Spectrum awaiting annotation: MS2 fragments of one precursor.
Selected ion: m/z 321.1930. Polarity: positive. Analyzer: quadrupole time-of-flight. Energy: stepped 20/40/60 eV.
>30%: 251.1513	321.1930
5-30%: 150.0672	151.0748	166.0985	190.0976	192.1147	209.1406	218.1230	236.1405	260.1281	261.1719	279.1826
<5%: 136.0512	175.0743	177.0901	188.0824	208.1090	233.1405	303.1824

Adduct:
[M+H]+
Neutral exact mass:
320.1848
State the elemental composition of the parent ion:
C16H25N4O3+
Annotate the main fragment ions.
279.1826 C14H23N4O2+; 251.1513 C12H19N4O2+; 236.1405 C12H18N3O2+; 209.1406 C10H17N4O+; 192.1147 C10H14N3O+; 190.0976 C10H12N3O+; 166.0985 C8H12N3O+; 150.0672 C7H8N3O+
Which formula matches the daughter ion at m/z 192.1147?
C10H14N3O+
Neutral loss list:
C2H2O (ketene) to 279.1826
Which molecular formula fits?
C16H24N4O3
RDBE:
7
Anyone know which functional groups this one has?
amide; methoxy; aniline nitrogen; pyridine; piperazine
Resolved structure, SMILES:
COc1ccc(NC(=O)C(C)C)c(N2CCN(C(C)=O)CC2)n1
